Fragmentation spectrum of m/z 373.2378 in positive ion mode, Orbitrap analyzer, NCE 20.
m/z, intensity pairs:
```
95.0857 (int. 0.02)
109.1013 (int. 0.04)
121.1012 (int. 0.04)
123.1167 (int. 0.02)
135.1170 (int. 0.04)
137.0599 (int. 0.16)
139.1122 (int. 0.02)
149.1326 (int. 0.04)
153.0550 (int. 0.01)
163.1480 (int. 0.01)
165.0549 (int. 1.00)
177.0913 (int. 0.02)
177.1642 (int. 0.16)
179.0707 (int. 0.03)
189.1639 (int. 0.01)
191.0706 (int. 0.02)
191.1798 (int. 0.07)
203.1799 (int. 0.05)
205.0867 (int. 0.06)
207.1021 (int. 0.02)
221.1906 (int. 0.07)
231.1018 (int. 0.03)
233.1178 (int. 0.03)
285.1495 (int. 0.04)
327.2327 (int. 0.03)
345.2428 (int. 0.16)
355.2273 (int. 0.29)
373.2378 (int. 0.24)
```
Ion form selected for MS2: [M+H]+. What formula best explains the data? C23H32O4. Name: LL-Z1272.Episilon. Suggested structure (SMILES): C1(C)CCC(=O)C(C)C1(C)CCC(C)=CCc1c(O)cc(C)c(C=O)c1O.
